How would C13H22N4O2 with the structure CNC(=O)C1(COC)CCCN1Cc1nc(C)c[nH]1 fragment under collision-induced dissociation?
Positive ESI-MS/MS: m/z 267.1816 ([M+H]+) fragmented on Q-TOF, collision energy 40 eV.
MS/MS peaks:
below 5%:
85.0651 [C5H9O+] 110.0599 [C6H8NO+]
5-30%:
82.0652 [C5H8N+] 84.0809 [C5H10N+] 95.0605 [C5H7N2+]
above 30% of base peak:
114.0916 [C6H12NO+]
CCS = 160.9
